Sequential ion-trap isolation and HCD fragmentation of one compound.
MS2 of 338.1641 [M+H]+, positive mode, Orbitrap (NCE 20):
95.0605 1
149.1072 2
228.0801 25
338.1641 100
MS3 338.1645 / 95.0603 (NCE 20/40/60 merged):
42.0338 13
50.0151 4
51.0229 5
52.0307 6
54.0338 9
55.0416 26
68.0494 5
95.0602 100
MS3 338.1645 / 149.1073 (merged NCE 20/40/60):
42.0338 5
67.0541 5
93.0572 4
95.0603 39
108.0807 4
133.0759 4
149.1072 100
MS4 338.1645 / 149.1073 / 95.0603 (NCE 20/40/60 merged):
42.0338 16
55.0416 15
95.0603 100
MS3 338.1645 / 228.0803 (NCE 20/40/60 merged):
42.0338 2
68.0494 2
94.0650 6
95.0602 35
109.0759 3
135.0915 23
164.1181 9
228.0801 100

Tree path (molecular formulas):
C15H24N5O2S+, minus C10H17N3O2S gives C5H7N2+
C15H24N5O2S+, minus C6H11N3O2S gives C9H13N2+, minus C4H6 gives C5H7N2+
C15H24N5O2S+, minus C6H10N2 gives C9H14N3O2S+
formula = C15H23N5O2S
smiles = CCn1cc(S(=O)(=O)N2CCCC(c3ccn(C)n3)C2)nc1C
